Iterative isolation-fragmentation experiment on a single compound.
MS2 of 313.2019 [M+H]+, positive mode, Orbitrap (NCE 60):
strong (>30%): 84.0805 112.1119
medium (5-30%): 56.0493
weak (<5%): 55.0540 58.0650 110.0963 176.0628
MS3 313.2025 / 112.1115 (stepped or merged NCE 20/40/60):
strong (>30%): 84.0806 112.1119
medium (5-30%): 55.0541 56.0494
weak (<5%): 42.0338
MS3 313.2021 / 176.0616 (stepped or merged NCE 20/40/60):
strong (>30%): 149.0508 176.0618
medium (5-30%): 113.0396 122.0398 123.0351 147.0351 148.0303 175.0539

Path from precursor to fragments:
C18H25N4O+, minus C11H11N3O gives C7H14N+
Formula	C18H24N4O
Smiles	CCN1CCCC1CNCc1cccc(Oc2ncccn2)c1
Name	N-[(1-ethyl-2-pyrrolidinyl)methyl]-N-[3-(2-pyrimidinyloxy)benzyl]amine
